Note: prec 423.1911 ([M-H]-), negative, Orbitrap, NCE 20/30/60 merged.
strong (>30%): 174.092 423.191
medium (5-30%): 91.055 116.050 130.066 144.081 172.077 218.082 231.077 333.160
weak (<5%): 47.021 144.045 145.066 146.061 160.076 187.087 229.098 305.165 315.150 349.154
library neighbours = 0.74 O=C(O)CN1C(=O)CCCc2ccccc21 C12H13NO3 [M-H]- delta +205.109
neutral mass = 424.1998
formula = C24H28N2O5
fragments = 333.160 C21H21N2O2-; 231.077 C12H11N2O3-; 174.092 C11H12NO-; 172.077 C11H10NO-; 144.081 C10H10N-; 130.066 C9H8N-; 116.050 C8H6N-; 91.055 C7H7-
smiles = CCOC(=O)C(CCc1ccccc1)NC1CCc2ccccc2N(CC(=O)O)C1=O
name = benazepril
